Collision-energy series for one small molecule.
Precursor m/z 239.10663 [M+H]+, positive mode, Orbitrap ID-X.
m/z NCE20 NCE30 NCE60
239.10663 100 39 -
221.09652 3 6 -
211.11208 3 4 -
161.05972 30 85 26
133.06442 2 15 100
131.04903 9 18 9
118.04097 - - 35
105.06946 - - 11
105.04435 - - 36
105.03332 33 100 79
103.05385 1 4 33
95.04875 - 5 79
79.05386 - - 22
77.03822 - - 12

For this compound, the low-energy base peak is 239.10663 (C16H15O2+) and the high-energy base peak is 133.06442 (C9H9O+).
Fragments	161.05972 C10H9O2+, 133.06442 C9H9O+, 131.04903 C9H7O+, 118.04097 C8H6O+, 105.06946 C8H9+, 105.03332 C7H5O+, 103.05385 C8H7+, 95.04875 C6H7O+
Formula	C16H14O2
Np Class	Shikimates and Phenylpropanoids; Flavonoids
Smiles	COc1ccc(C=CC(=O)c2ccccc2)cc1
Name	4-Methoxychalcone
